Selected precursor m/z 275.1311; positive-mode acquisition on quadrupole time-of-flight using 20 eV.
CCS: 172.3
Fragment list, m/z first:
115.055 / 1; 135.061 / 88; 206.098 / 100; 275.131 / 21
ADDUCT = [M+H]+
NEUTRAL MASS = 274.1230
FORMULA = C14H15FN4O
GROUPS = amide, benzene ring, aryl fluoride
SMILES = O=C(CCn1ccnn1)NC1CC1c1ccc(F)cc1
NAME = N-[(1R,2S)-2-(4-fluorophenyl)cyclopropyl]-3-(1H-1,2,3-triazol-1-yl)propanamide
